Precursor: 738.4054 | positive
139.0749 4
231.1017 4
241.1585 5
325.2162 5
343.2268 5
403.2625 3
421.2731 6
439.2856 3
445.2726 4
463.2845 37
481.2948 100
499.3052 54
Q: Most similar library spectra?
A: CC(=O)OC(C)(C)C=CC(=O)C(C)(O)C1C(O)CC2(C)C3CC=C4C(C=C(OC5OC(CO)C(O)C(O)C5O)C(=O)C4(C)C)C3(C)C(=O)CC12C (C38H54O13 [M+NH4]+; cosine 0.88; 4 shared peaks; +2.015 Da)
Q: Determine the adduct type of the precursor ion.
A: [M+NH4]+
Q: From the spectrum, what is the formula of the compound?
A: C38H56O13
Q: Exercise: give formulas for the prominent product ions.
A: 499.3052 C30H43O6+, 481.2948 C30H41O5+, 463.2845 C30H39O4+, 421.2731 C28H37O3+, 343.2268 C22H31O3+
Q: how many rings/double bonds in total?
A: 11
Q: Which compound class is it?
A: Steroidal glycosides
Q: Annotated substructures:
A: ester; ketone; alcohol; glycoside; steroid-type tetracycle
Q: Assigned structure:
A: CC(=O)OC(C)(C)C=CC(=O)C(C)(O)C1C(O)CC2(C)C3CC=C4C(CC(OC5OC(CO)C(O)C(O)C5O)C(=O)C4(C)C)C3(C)C(=O)CC12C
Q: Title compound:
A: Arvenin I
Q: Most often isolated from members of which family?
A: Cucurbitaceae
Q: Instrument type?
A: Orbitrap ID-X
Q: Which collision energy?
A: 20% (normalized)
